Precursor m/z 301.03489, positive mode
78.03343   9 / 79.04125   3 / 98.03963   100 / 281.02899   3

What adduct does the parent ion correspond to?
[M+H]+
Identify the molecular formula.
C13H8ClF3N2O
Write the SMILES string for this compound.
c1cc(C(F)(F)F)c(NC(=O)c2ccncc2)cc1Cl
Instrument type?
Orbitrap ID-X
CE:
NCE 60
